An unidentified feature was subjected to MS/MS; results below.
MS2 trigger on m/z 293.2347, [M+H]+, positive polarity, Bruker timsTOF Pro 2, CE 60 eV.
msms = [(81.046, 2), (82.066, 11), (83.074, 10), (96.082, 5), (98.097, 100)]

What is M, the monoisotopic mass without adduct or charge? 292.2263. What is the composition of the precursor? C16H29N4O+. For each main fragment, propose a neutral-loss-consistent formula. 98.097 C6H12N+; 83.074 C5H9N+; 82.066 C5H8N+. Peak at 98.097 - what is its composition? C6H12N+. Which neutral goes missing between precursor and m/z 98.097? C10H17N3O. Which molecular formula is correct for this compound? C16H28N4O. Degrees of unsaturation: 5. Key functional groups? amide, secondary amine, pyrrolidine, pyrazole. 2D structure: CCC1(C(=O)Nc2cnn(CCC(C)C)c2C)CCCN1.
